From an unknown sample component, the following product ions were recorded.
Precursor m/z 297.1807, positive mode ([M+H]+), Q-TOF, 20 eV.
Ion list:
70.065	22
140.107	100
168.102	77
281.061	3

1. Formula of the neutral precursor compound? C15H24N2O4
2. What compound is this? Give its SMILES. N1(C(=O)CCC)CCCC1C(=O)N1CCCC(C(=O)O)C1
